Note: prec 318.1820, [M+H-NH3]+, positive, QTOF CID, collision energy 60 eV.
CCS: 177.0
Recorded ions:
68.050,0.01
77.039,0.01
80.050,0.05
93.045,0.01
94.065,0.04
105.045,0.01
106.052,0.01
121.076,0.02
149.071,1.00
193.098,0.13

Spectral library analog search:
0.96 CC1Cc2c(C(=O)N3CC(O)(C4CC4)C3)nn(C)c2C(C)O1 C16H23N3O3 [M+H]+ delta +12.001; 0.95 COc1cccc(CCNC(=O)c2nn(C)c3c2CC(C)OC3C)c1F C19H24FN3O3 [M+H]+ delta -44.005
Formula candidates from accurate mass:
C14H27FN4O4 (-1.1 ppm), C17H26N4O3 (+2.3 ppm), C15H31N2O4P (-2.6 ppm), C17H34O2S2 (+3.7 ppm), C14H30N4O3S (-7.7 ppm); 20 CHNOPSFCl formulas within 10 ppm
Write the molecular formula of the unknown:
C17H26N4O3
Major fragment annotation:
193.098 C10H13N2O2+; 149.071 C8H9N2O+; 94.065 C6H8N+; 80.050 C5H6N+
Suggested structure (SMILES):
C1CCCC1(C(N)=O)N(C)C(=O)c1nn(C)c2c1CC(C)OC2C
